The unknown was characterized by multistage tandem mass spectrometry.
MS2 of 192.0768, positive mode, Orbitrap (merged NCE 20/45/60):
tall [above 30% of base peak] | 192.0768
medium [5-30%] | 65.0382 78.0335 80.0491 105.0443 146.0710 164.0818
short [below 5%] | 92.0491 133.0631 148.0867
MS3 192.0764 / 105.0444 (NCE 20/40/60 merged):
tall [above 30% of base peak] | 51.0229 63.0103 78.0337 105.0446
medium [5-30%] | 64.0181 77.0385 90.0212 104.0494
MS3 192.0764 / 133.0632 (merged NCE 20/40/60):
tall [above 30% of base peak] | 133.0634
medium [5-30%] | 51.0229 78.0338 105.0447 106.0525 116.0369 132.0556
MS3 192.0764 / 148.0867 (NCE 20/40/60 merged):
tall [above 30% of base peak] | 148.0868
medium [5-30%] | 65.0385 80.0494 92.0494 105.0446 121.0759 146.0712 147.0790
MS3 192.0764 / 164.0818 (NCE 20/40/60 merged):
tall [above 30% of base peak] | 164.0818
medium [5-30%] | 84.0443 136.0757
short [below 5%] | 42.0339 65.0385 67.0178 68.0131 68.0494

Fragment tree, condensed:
C9H10N3O2+, minus C2H3O2 gives C7H7N3+
C9H10N3O2+, minus CO2 gives C8H10N3+
C9H10N3O2+, minus CO gives C8H10N3O+
Adduct: [M+H]+
Formula: C9H9N3O2
Smiles: OC(=O)c1cc(C)nc2c1cnn2C
